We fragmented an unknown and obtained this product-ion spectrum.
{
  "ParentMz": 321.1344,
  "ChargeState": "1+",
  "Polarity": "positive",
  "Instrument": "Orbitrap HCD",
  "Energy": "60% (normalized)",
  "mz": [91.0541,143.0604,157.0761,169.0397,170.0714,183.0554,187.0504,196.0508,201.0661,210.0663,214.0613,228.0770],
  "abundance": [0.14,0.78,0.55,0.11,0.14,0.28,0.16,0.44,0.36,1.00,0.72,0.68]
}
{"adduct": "[M+H]+", "formula": "C18H16N4O2", "groups": "amide; benzene ring; imidazole", "smiles": "Cc1ccc(NC(=O)c2[nH]cnc2C(=O)Nc2ccccc2)cc1"}
